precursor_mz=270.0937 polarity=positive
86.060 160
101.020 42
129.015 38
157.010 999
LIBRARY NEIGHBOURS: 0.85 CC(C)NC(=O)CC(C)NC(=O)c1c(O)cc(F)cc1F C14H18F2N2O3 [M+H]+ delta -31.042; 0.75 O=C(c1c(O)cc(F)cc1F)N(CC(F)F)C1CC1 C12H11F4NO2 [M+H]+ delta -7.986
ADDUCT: [M+H-CH3OH]+
FORMULA: C14H17F2NO4
PRECURSOR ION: C13H14F2NO3+
FRAGMENTS: 157.010 C7H3F2O2+, 101.020 C5H3F2+, 86.060 C4H8NO+
SMILES: COCCC1COCCN1C(=O)c1ccc(O)c(F)c1F
NAME: 2,3-difluoro-4-[3-(2-methoxyethyl)morpholine-4-carbonyl]phenol
INSTRUMENT: Bruker timsTOF Pro 2
COLLISION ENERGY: 40 eV
CCS: 151.7
